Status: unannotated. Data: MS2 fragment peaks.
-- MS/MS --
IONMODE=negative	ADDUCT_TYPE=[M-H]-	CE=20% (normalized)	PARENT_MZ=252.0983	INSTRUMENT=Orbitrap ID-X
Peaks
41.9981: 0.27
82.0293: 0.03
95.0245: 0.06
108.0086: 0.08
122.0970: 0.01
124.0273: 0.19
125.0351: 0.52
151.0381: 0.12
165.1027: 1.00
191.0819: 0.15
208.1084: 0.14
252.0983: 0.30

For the [M-H]- case the neutral comes to 252.0983 + 1.0073 = 253.1056 Da.
Accurate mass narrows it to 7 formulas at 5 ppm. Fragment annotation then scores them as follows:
C9H17F2N3OS -1.8 ppm, 54%
C11H15N3O4 -2.7 ppm, 100%
C11H18ClF2NO +4.3 ppm, 12%
C10H18F2NO2P +5.0 ppm, 12%
Fragment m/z 125.0351 (C5H5N2O2-) is derivable from C11H15N3O4 only; C9H17F2N3OS lacks the atoms for it.
Fragment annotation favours C11H15N3O4, with a -2.7 ppm error and RDBE of 6.
Interpretation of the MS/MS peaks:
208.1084 C10H14N3O2-, loss of carbon dioxide (CO2)
191.0819 C10H11N2O2-, loss of CH3NO2
125.0351 C5H5N2O2-, loss of C6H9NO2
124.0273 C5H4N2O2-, loss of C6H10NO2
41.9981 CNO-, loss of C10H14N2O3; cyanate
Formula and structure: C11H15N3O4; CC(C)CC(NC(=O)c1ccc(=O)[nH]n1)C(=O)O
